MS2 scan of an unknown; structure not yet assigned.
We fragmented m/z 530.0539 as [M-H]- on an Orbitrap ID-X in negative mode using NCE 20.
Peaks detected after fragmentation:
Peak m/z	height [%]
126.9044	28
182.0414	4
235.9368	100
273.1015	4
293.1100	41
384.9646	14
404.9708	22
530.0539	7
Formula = C21H21F3IN3O2
Groups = amide, alcohol, secondary amine, aniline nitrogen, benzene ring, piperidine, aryl fluoride
Smiles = O=C(c1ccc(F)c(F)c1Nc1ccc(I)cc1F)N1CC(O)(C2CCCCN2)C1
Name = Cobimetinib
